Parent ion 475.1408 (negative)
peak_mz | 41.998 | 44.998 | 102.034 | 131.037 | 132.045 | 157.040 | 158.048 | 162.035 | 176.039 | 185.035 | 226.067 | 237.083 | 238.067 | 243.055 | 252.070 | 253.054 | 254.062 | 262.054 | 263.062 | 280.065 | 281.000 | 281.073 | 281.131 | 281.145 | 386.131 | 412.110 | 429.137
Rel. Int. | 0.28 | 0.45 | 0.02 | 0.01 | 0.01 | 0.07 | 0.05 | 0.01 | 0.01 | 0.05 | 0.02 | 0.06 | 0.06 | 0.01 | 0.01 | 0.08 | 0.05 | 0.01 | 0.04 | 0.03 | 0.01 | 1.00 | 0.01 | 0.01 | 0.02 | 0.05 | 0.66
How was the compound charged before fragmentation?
[M+HCOO]-
How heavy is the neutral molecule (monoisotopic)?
430.1441
Based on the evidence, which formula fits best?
C24H19FN4O3
2D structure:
NC(=O)Nc1ccc(CNC(=O)c2ccccc2-c2ncc(-c3ccc(F)cc3)o2)cc1
Instrument:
Orbitrap ID-X
Energy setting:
stepped or merged NCE 15/20/60
